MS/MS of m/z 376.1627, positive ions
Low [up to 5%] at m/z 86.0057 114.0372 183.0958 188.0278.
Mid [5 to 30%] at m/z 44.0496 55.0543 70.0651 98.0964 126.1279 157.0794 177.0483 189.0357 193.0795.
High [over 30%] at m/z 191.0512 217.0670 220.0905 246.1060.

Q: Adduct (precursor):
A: [M+H]+
Q: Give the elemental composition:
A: C18H25N5S2
Q: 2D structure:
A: CCCc1cc2c(N3CCN(C4=NCC(C)(C)S4)CC3)ncnc2s1
Q: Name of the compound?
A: MI 2
Q: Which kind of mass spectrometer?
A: Orbitrap ID-X
Q: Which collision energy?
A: NCE 60%
